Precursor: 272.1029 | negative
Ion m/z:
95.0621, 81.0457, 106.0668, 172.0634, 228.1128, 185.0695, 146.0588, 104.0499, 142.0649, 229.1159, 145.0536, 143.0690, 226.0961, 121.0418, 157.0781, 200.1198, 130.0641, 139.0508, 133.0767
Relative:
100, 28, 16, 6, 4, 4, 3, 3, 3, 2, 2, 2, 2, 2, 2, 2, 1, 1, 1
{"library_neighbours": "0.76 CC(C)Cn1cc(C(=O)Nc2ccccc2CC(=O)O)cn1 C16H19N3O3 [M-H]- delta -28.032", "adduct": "[M-H]-", "neutral_mass": "273.1113", "formula": "C14H15N3O3", "groups": "carboxylic acid, amide, benzene ring, pyrazole", "smiles": "Cc1ccc(NC(=O)c2cc(C)nn2C)c(C(=O)O)c1", "instrument": "Bruker timsTOF Pro 2", "collision_energy": "40 eV", "ccs": "166.9"}
